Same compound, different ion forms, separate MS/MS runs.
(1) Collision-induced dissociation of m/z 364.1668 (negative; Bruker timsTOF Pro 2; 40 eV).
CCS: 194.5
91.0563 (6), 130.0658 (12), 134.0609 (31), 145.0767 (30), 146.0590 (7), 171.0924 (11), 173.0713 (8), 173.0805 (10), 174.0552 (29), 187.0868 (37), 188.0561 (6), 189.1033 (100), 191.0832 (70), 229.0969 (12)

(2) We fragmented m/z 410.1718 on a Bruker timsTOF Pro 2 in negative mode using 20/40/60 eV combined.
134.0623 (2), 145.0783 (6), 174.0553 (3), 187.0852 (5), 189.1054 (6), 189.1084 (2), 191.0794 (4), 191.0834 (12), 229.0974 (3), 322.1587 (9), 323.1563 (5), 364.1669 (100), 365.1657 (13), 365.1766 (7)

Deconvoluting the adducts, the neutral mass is 365.1741 from 364.1668 as [M-H]-; 365.1736 from 410.1718 as [M+HCOO]-.
FORMULA: C21H23N3O3
FRAGMENTS: from the [M-H]- precursor, 191.0832 C10H11N2O2-, 189.1033 C11H13N2O-, 187.0868 C11H11N2O-, 145.0767 C9H9N2-, 134.0609 C8H8NO-
SMILES: CC(=O)Nc1cccc2c1CCN(C(=O)CNC(=O)c1ccccc1C)C2
